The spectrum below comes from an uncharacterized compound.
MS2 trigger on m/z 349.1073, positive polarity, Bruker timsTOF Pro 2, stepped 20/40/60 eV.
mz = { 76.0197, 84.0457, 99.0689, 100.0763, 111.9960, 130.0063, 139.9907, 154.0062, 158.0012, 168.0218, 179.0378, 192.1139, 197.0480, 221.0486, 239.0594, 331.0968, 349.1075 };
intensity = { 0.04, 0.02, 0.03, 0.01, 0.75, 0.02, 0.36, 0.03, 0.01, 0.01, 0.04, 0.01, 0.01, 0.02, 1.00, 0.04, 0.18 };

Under [M+H]+, neutral M equals 349.1073 - 1.0073 = 348.1000 Da.
Of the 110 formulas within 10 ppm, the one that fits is C16H17ClN4O3 (+3.2 ppm, RDBE 10).
Assigned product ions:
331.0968 C16H16ClN4O2+, loss of water (H2O)
239.0594 C11H12ClN2O2+, loss of C5H6N2O
179.0378 C9H8ClN2+, loss of C7H10N2O3
139.9907 C6H3ClNO+, loss of C10H15N3O2
111.9960 C5H3ClN+, loss of C11H15N3O3
76.0197 C5H2N+, loss of C11H16ClN3O3
What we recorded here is (2R,3S)-4-(5-chloropyridine-2-carbonyl)-3-(3-cyclopropyl-1,2,4-oxadiazol-5-yl)-2-methylmorpholine, with formula C16H17ClN4O3 and SMILES CC1OCCN(C(=O)c2ccc(Cl)cn2)C1c1nc(C2CC2)no1.
